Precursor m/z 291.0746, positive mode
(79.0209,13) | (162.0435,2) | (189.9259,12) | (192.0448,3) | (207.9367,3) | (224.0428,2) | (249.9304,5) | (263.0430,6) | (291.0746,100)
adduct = [M+Na]+
formula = C15H12N2O3
fragments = 263.0430 C13H8N2NaO3+
rdbe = 11
smiles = CCOC(=O)c1c[nH]c2c(ccc3cccnc32)c1=O
instrument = Orbitrap ID-X
collision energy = NCE 20%
